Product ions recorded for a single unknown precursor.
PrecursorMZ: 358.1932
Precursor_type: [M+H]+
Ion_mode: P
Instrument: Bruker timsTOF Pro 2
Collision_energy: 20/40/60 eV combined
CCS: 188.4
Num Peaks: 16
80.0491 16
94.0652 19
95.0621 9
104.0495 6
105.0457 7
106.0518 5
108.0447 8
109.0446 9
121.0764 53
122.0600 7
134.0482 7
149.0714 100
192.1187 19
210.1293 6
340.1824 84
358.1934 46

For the [M+H]+ case the neutral comes to 358.1932 - 1.0073 = 357.1859 Da.
Mass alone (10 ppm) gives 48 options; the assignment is C20H24FN3O2, error +1.9 ppm, RDBE 10.
Sub-formulas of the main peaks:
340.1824 C20H23FN3O+, loss of water (H2O)
192.1187 C12H15FN+, loss of C8H10N2O2
149.0714 C8H9N2O+, loss of C12H16FNO
122.0600 C7H8NO+, loss of C13H17FN2O
121.0764 C7H9N2+, loss of C13H16FNO2
109.0446 C7H6F+, loss of C13H19N3O2; fluorobenzyl
108.0447 C6H6NO+, loss of C14H19FN2O
94.0652 C6H8N+, loss of C14H17FN2O2
80.0491 C5H6N+, loss of C15H19FN2O2
Explained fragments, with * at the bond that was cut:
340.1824 *C1(Cc2ccccc2F)CCN(C(=O)C2CC2c2cnn(C)c2)CC1
192.1187 *N1CCC(*)(Cc2ccccc2F)CC1
149.0714 *C(=O)C1CC1c1cnn(C)c1
121.0764 *C1CC1c1cnn(C)c1
Spectrum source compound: Cn1cc(C2CC2C(=O)N2CCC(O)(Cc3ccccc3F)CC2)cn1, C20H24FN3O2.
